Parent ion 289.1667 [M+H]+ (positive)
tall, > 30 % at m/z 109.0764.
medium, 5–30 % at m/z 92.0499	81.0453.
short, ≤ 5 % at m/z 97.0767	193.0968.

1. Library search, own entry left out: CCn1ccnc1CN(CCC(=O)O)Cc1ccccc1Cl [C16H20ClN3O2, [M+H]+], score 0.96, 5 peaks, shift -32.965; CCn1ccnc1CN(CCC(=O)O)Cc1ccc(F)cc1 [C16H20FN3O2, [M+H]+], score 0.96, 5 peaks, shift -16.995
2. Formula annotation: C15H20N4O2
3. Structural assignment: CCn1ccnc1CN(CCC(=O)O)Cc1cccnc1
4. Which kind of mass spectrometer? Bruker timsTOF Pro 2
5. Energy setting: 40 eV
